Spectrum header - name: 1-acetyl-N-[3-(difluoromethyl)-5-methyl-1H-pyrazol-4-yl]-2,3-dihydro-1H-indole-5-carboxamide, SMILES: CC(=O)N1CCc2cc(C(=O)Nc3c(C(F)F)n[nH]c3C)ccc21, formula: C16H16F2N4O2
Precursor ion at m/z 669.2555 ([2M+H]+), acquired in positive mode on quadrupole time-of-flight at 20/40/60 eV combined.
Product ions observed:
146.0600 / 5 C9H8NO+, 162.0922 / 6,
253.1082 / 43 C14H13N4O+, 295.1188 / 51 C16H15N4O2+,
315.1256 / 100 C16H16FN4O2+
Ion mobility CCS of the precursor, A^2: 234.0
